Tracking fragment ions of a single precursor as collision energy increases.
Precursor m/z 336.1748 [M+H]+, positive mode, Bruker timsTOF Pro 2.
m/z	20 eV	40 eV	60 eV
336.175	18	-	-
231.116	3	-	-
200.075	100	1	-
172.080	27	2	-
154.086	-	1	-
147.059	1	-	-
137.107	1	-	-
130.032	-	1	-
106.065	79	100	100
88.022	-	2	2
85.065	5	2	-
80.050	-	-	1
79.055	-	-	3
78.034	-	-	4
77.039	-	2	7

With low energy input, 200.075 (C9H14NO2S+) is the prominent product ion; with high energy input, 106.065 (C7H8N+) is.
Formula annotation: C17H25N3O2S
SMILES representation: CN(CCc1ccncc1)C(=O)C1CSCN1C(=O)C(C)(C)C
